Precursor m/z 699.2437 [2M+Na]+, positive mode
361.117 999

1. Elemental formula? C19H18N2O4
2. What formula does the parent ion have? C38H36N4NaO8+
3. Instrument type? Bruker timsTOF Pro 2
4. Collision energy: 40 eV
5. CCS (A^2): 258.6
